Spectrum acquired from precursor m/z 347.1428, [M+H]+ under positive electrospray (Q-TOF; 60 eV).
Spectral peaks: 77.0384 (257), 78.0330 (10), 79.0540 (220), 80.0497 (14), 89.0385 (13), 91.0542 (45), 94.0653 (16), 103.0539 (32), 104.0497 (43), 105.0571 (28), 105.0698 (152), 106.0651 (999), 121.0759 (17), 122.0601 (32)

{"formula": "C18H22N2O3S", "fragments": "106.0651 C7H8N+, 105.0698 C8H9+, 91.0542 C7H7+, 79.0540 C6H7+, 77.0384 C6H5+", "rdbe": "9", "smiles": "CCc1cccc(CC)c1S(=O)(=O)Nc1ccc(CC(N)=O)cc1"}
